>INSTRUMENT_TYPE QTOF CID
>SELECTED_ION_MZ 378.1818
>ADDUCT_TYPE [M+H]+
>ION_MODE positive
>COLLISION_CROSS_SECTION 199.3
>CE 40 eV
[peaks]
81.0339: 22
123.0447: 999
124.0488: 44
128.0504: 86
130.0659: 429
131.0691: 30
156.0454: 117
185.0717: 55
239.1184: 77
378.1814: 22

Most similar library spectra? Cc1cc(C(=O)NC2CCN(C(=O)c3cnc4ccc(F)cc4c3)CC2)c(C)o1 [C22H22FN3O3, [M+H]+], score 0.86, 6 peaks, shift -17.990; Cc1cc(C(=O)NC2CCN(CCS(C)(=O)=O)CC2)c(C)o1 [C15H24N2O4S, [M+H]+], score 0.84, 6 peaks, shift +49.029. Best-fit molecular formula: C22H23N3O3. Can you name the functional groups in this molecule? amide; benzene ring; pyridine; piperidine; furan. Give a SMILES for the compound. Cc1cc(C(=O)NC2CCN(C(=O)c3ccnc4ccccc34)CC2)c(C)o1.
